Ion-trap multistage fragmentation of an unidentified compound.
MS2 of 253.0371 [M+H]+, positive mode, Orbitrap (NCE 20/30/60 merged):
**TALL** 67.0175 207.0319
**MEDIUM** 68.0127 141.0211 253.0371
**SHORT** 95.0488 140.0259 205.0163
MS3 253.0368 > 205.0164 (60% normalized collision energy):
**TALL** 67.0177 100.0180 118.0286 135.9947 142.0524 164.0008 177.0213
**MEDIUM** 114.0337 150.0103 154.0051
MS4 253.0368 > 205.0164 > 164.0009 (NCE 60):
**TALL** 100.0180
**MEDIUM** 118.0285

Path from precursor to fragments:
C11H10ClN2O3+ -(CH4O2)-> C10H6ClN2O+
formula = C11H9ClN2O3
smiles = O=C1CC(CC(=O)O)=NN1c1cccc(Cl)c1
